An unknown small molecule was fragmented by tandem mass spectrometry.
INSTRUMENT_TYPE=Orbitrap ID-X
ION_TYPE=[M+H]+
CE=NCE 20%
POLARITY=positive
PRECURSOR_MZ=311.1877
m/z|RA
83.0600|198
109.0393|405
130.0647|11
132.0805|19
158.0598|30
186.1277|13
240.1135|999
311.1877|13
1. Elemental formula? C18H22N4O
2. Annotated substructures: amide; secondary amine; benzene ring; pyrazole
3. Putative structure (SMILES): c1(C2CC2NCC2CC2)ccc(NC(=O)c2cnn(C)c2)cc1
